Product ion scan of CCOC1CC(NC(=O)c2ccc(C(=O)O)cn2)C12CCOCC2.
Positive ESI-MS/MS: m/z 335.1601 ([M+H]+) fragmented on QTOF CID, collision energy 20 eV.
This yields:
335.1602; I=0.15
289.1179; I=1.00
271.1079; I=0.20
179.0449; I=0.22
167.0450; I=0.57
123.0804; I=0.55
105.0701; I=0.21
93.0704; I=0.20
